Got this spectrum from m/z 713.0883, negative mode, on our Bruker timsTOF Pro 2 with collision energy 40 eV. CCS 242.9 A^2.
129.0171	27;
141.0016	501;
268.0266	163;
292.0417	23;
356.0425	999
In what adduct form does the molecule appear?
[2M-H]-
Exact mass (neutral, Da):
357.0482
Chemical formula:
C15H13F2NO5S
Which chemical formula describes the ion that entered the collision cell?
C30H25F4N2O10S2-
Note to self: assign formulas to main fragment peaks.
141.0016 C6H5O2S-
Hydrogen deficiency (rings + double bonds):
9
Annotation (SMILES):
O=C(O)c1cccc(S(=O)(=O)N(CCO)c2ccc(F)cc2F)c1
